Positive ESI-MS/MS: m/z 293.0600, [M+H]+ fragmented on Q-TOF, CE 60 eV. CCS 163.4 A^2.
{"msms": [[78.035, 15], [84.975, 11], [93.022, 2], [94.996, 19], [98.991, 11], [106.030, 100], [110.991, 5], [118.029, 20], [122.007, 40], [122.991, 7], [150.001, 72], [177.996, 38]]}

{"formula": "C13H12N2O4S", "smiles": "O=C(O)C1CCN(C(=O)c2csc(-c3ccoc3)n2)C1"}
